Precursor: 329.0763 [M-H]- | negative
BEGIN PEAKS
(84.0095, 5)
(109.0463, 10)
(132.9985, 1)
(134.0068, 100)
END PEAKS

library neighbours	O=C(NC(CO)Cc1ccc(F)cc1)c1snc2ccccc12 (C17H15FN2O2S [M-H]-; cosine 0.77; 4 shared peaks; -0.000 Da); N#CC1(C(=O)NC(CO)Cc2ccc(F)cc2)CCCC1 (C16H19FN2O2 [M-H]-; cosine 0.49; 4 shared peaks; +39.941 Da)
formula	C17H15FN2O2S
rdbe	11
smiles	O=C(NC(CO)Cc1cccc(F)c1)c1snc2ccccc12
instrument	Bruker timsTOF Pro 2
collision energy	40 eV
ccs	175.9
